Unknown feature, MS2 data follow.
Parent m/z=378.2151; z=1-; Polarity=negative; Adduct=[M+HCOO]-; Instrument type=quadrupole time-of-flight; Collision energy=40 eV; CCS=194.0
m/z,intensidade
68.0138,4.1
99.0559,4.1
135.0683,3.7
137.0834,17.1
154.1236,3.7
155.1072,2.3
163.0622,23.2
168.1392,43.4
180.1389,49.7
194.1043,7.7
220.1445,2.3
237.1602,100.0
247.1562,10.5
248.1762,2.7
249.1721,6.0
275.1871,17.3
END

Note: [M+HCOO]- assumed; M = 378.2151 - 44.9982 = 333.2169 Da.
Candidate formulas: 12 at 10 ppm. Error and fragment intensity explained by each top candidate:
C17H27N5O2 +1.3 ppm, 100%
C15H32N3O3P -3.7 ppm, 98%
C16H31NO6 +5.3 ppm, 96%
Rather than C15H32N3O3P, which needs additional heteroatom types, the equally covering C17H27N5O2 is selected (+1.3 ppm, RDBE 7).
Taking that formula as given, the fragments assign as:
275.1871 C15H23N4O-, loss of C3H5NO3
249.1721 C13H21N4O-, loss of C5H7NO3
247.1562 C13H19N4O-, loss of C5H9NO3
237.1602 C13H21N2O2-, loss of C5H7N3O2
194.1043 C8H12N5O-, loss of C10H16O3
180.1389 C11H18NO-, loss of C7H10N4O3
168.1392 C10H18NO-, loss of C8H10N4O3
163.0622 C7H7N4O-, loss of C11H21NO3
137.0834 C6H9N4-, loss of C12H19NO4
Record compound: 7-(3-tert-butylcyclobutanecarbonyl)-N,3-dimethyl-5H,6H,7H,8H-[1,2,4]triazolo[4,3-a]pyrazine-6-carboxamide [C17H27N5O2] CNC(=O)C1Cn2c(C)nnc2CN1C(=O)C1CC(C(C)(C)C)C1
